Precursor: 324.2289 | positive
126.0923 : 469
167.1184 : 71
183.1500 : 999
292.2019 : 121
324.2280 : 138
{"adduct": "[M+H]+", "candidate_formulas": "C17H29N3O3 (+2.3 ppm), C16H34ClNO3 (-3.4 ppm), C12H30ClN7O (+4.9 ppm), C17H32ClF2N (+7.7 ppm), C14H33N3O3S (-8.2 ppm); 15 CHNOPSFCl formulas within 10 ppm", "formula": "C17H29N3O3", "precursor_ion": "C17H30N3O3+", "fragments": "292.2019 C16H26N3O2+; 183.1500 C10H19N2O+; 126.0923 C7H12NO+", "neutral_losses": "CH4O (methanol) to 292.2019", "smiles": "COC1(CNC(=O)N2CCCC2CN(C(C)=O)C2CC2)CCC1", "instrument": "Bruker timsTOF Pro 2", "collision_energy": "20 eV", "ccs": "178.3"}
